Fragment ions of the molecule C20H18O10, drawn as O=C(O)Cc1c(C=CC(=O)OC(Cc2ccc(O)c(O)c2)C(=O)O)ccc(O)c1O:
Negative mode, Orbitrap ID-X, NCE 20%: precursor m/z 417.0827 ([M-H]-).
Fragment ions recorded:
strong (>30%): 175.0391 [C10H7O3-] 197.0446 [C9H9O5-]
medium (5-30%): 373.0918 [C19H17O8-] 417.0820 [C20H17O10-]
weak (<5%): 179.0341 [C9H7O4-] 193.0498 [C10H9O4-] 219.0287 [C11H7O5-] 237.0396 [C11H9O6-]
